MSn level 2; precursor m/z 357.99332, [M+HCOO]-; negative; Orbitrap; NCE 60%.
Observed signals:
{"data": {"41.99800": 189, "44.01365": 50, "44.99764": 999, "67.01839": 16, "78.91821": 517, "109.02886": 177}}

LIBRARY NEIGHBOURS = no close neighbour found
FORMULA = C12H12BrNO4
DIAGNOSTIC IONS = 78.91821 = bromide; 41.99800 = cyanate
RDBE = 7
GROUPS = amide, alcohol, furan, aryl bromide
SMILES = O=C(NCCC(O)c1ccco1)c1ccc(Br)o1
